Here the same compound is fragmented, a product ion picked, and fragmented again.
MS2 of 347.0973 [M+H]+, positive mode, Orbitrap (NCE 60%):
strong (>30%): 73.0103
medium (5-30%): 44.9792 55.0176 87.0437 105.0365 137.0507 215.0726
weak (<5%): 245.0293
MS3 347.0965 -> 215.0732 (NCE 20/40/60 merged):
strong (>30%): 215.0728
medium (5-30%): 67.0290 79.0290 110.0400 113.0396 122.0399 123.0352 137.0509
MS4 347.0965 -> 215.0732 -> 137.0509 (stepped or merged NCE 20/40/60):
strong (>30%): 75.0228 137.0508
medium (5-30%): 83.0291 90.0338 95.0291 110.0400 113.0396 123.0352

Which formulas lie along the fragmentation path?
C16H16FN4O2S+ -(C5H8O2S)-> C11H8FN4+
MolecularFormula:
C16H15FN4O2S
Which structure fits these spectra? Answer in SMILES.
CCC(Sc1ccc2nnc(-c3cccc(F)c3)n2n1)C(=O)OC
